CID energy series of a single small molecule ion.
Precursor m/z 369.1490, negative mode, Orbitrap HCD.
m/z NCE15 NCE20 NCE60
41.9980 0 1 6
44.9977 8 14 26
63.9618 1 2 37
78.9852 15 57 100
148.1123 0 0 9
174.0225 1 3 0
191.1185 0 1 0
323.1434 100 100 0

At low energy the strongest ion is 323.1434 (C16H23N2O3S-), but at high energy 78.9852 (CH3O2S-) outgrows it.
Which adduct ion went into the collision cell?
[M+HCOO]-
Which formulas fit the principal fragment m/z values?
323.1434 C16H23N2O3S-, 78.9852 CH3O2S-, 63.9618 O2S-
Proposed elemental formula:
C16H24N2O3S
Assigned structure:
CS(=O)(=O)C1CCN(C(=O)Nc2ccc(C(C)(C)C)cc2)C1
